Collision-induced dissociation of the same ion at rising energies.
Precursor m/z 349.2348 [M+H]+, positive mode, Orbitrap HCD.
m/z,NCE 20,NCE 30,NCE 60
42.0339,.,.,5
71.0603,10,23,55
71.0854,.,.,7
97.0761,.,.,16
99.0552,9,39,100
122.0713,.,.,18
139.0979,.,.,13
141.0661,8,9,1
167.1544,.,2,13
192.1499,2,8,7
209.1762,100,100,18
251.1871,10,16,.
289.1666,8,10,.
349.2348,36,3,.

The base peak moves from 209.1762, C11H21N4+, at the lowest energy to 99.0552, C4H7N2O+, at the highest.
{"fragments": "289.1666 C15H21N4O2+; 251.1871 C13H23N4O+; 209.1762 C11H21N4+; 167.1544 C10H19N2+; 139.0979 C6H11N4+; 122.0713 C6H8N3+; 99.0552 C4H7N2O+; 97.0761 C5H9N2+", "formula": "C17H28N6O2", "smiles": "CCCCCn1nc(C)c(C=NNC(=O)CC2NCCNC2=O)c1C"}
